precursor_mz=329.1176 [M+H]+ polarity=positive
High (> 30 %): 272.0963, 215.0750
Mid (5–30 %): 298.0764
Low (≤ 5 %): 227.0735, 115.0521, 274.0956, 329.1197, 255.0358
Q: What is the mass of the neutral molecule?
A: 328.1102
Q: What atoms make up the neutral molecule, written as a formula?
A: C14H18ClFN4O2
Q: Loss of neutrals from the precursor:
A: CH5N (methylamine) to 298.0764
Q: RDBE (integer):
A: 7
Q: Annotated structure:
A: CNC(=O)NCC(=O)N1CCN(c2ccc(F)cc2Cl)CC1
Q: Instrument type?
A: Bruker timsTOF Pro 2
Q: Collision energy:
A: 20 eV
Q: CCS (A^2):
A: 172.7
